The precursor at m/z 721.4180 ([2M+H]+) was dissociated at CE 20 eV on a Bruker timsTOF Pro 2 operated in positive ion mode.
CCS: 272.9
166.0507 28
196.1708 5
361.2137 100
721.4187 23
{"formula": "C20H28N2O4", "precursor_ion": "C40H57N4O8+", "fragments": "361.2137 C20H29N2O4+; 196.1708 C12H22NO+; 166.0507 C8H8NO3+", "smiles": "Cc1cc(O)cc(=O)n1CC(=O)N1CC(C)(C)OC2(CC3CCC2C3)C1"}
